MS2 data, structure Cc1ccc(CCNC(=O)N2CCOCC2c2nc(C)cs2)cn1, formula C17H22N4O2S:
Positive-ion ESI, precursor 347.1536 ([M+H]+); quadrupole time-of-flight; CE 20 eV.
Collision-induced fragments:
185.075 100 C8H13N2OS+
163.088 39 C9H11N2O+
347.154 30 C17H23N4O2S+
100.022 22 C4H6NS+
86.061 10 C4H8NO+
187.073 6
211.055 3
CCS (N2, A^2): 172.5
